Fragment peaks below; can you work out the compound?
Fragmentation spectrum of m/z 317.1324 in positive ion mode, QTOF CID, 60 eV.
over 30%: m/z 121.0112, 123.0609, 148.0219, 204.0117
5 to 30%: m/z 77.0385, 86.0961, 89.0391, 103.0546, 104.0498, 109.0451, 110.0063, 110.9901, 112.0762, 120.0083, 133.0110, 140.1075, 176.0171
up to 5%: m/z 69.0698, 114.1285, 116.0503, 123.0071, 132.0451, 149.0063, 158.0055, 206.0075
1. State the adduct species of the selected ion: [M+H]+
2. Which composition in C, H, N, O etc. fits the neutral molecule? C17H20N2O2S
3. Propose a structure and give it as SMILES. CCC1CCCCN1C(=O)c1ccc(-c2cccs2)[nH]c1=O
